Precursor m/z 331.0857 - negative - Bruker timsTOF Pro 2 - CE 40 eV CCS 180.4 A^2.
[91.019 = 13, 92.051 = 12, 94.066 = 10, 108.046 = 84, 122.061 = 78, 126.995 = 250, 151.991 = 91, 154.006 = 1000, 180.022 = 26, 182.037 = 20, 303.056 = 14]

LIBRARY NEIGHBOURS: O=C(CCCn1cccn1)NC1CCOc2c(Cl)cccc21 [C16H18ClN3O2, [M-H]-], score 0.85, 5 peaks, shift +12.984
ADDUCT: [M-H]-
CANDIDATE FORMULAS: C17H17ClN2O3 (+0.6 ppm), C9H21ClN4O5S (+2.6 ppm), C12H17ClF4N2O2 (+4.5 ppm); 79 CHNOPSFCl formulas within 10 ppm
FORMULA: C17H17ClN2O3
FRAGMENTS: 154.006 C7H5ClNO-; 151.991 C7H3ClNO-; 126.995 C6H4ClO-; 122.061 C7H8NO-; 108.046 C6H6NO-
GROUPS: amide, benzene ring, pyridine, aryl chloride
SMILES: O=c1c(C)cccn1CC(=O)NC1CCOc2c(Cl)cccc21
